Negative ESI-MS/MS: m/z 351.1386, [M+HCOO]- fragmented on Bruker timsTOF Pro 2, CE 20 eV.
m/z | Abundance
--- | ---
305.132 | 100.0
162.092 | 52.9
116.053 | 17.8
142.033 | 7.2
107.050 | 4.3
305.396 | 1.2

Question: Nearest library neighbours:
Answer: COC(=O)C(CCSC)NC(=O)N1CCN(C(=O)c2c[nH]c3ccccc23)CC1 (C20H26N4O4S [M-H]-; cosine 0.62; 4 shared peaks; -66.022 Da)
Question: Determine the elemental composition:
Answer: C16H22N2O2S
Question: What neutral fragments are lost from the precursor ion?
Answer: CH2O2 (formic acid from the adduct) to 305.132
Question: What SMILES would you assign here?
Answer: Cc1cccc2c1OCCC2NC(=O)NCC1CCCS1
